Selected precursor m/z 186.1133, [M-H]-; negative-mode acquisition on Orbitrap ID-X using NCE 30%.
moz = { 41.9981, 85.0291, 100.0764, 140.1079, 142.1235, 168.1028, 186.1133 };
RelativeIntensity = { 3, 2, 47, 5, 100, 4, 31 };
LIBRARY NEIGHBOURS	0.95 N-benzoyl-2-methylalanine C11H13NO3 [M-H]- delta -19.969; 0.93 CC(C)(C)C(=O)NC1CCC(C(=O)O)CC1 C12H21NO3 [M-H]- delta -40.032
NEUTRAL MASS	187.1208
FORMULA	C9H17NO3
NEUTRAL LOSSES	H2O (water) to 168.1028; CO2 (carbon dioxide) to 142.1235; CH2O2 (formic acid (or H2O + CO)) to 140.1079
RDBE	2
CLASS	Organic acids and derivatives > Carboxylic acids and derivatives > Amino acids, peptides, and analogues
NAME	Pivagabine
SMILES	CC(C)(C)C(=O)NCCCC(=O)O
